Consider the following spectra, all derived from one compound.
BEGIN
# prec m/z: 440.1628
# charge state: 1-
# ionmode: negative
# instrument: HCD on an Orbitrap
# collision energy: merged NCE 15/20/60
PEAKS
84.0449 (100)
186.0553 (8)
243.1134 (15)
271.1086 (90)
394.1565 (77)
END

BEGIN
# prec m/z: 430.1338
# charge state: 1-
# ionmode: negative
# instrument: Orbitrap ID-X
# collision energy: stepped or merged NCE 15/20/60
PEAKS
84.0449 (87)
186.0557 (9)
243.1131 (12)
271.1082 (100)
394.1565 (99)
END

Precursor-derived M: 395.1646 from 440.1628 as [M+HCOO]-; 395.1644 from 430.1338 as [M+Cl]-.
Suggest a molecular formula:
C22H22FN3O3
Fragment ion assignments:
from the [M+Cl]- precursor, 394.1565 C22H21FN3O3-, 271.1082 C15H15N2O3-, 243.1131 C14H15N2O2-, 186.0557 C11H8NO2-, 84.0449 C4H6NO-
Predicted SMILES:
O=C(Nc1ccc(CN2CCCC2=O)cc1)C1CC(=O)N(c2ccccc2F)C1
